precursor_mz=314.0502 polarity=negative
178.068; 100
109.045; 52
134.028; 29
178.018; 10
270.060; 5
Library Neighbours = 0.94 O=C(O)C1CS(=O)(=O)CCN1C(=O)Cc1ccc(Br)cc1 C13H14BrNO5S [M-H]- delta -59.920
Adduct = [M-H]-
Neutral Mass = 315.0577
Formula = C13H14FNO5S
Fragments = 270.060 C12H13FNO3S-; 178.068 C10H9FNO-; 178.018 C5H8NO4S-; 134.028 C4H8NO2S-; 109.045 C7H6F-
Smiles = O=C(O)C1CS(=O)(=O)CCN1C(=O)Cc1ccc(F)cc1
Instrument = Bruker timsTOF Pro 2
Collision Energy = 20/40/60 eV combined
Ccs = 179.1
